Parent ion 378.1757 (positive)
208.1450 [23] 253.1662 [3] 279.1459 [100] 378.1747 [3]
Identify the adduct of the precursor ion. [M+H]+. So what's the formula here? C15H22F3N5O3. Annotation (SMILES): Cc1cc(CN2CCN(C(C)C(=O)NC(=O)NCC(F)(F)F)CC2)no1. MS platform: Bruker timsTOF Pro 2. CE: 20 eV. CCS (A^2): 188.9.
